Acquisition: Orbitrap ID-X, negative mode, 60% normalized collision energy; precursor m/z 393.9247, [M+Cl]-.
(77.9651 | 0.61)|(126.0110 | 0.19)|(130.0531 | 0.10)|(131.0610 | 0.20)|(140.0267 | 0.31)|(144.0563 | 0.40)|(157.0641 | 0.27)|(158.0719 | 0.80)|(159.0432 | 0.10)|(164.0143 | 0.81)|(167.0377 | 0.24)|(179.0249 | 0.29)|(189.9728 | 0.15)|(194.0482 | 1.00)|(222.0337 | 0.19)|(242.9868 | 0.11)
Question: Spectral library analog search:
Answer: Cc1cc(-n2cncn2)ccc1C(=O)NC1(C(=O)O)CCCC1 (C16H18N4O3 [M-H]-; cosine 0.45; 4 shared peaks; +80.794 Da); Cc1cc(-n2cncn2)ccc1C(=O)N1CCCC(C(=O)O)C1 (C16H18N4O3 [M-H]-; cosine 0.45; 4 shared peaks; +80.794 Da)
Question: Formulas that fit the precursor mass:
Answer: C11HF4N5OS2 (-1.6 ppm), C6H10ClF3N3O3PS2 (+3.1 ppm), C9H11Cl2N3O4S2 (-4.2 ppm), C11H4ClF5NO3P (+4.3 ppm); 49 CHNOPSFCl formulas within 5 ppm
Question: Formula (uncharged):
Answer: C9H11Cl2N3O4S2
Question: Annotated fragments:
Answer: 222.0337 C9H8N3O2S-, 189.9728 C6H5ClNO2S-, 126.0110 C6H5ClN-, 77.9651 NO2S-
Question: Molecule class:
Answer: Benzothiadiazines
Question: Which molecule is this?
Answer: methyclothiazide
Question: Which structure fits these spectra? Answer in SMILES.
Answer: Clc1cc2c(cc1S(N)(=O)=O)S(=O)(=O)N(C)C(CCl)N2
